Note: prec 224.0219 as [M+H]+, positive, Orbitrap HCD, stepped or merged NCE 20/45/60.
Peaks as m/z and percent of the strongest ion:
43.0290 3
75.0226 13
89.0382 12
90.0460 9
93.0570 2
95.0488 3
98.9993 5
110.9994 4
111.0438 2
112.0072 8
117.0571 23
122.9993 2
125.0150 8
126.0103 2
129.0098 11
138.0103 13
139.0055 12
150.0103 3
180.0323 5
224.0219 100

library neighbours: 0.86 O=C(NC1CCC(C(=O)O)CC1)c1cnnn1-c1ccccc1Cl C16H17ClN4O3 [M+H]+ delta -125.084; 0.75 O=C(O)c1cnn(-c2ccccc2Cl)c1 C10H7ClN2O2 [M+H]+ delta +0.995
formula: C9H6ClN3O2
fragments: 180.0323 C8H7ClN3+, 125.0150 C7H6Cl+, 112.0072 C6H5Cl+, 110.9994 C6H4Cl+, 75.0226 C6H3+
name: 1-(2-chlorophenyl)-1H-1,2,3-triazole-5-carboxylic acid
smiles: Clc1ccccc1-n1nncc1C(=O)O
